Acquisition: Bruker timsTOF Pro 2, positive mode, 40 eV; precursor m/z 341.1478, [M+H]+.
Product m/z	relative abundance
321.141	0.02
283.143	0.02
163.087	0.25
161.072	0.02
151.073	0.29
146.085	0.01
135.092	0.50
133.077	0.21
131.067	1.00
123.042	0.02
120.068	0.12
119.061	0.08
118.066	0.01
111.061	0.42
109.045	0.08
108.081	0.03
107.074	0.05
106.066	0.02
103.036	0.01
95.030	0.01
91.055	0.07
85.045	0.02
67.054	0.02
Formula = C17H19F3N2O2
Smiles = CN1C(=O)CN(C(=O)C2CCCC(C(F)(F)F)C2)c2ccccc21
